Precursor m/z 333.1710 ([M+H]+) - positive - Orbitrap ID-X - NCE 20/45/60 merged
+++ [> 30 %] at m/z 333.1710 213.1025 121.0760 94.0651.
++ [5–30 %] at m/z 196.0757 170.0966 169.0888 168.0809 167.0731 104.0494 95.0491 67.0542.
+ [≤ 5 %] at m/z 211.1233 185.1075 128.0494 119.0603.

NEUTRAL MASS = 332.1637
PRECURSOR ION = C20H21N4O+
FRAGMENTS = 213.1025 C13H13N2O+, 121.0760 C7H9N2+, 94.0651 C6H8N+
FORMULA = C20H20N4O
RDBE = 13
GROUPS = amide, benzene ring, pyridine, imidazole
SMILES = O=C(NC1CCc2nc[nH]c2C1)c1cc(C2CC2)nc2ccccc12
